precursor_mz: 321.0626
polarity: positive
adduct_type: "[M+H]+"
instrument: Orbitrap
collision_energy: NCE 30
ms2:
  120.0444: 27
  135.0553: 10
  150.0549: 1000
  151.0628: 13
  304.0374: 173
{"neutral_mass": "320.0564", "formula": "C15H13ClN2O4", "fragments": "304.0374 C15H11ClNO4+; 150.0549 C8H8NO2+", "neutral_losses": "H3N (ammonia) to 304.0374", "groups": "ester; amide; methoxy; benzene ring; pyridine; aryl chloride", "smiles": "COC(=O)c1cccnc1COc1ccc(Cl)cc1C(N)=O"}
